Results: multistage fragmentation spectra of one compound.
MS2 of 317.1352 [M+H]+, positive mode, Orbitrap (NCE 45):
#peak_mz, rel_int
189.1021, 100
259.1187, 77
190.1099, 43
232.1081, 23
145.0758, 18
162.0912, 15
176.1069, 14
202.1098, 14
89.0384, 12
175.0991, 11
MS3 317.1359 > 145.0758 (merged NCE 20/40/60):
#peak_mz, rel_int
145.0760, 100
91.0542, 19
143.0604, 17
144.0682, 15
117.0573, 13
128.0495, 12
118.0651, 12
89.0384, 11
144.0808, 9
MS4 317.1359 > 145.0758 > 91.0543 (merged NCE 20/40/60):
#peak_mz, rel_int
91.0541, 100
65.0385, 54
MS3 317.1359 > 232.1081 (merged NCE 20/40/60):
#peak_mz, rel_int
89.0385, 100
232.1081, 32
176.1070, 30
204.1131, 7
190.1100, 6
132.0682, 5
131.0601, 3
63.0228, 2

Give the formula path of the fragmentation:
C14H17N6O3+ -(C5H8N4O3)-> C9H9N2+ -(C2H2N2)-> C7H7+
C14H17N6O3+ -(C2H3N3O)-> C12H14N3O2+
FORMULA	C14H16N6O3
SMILES	Nc1nonc1C(=O)NN=Cc1ccc(N2CCOCC2)cc1
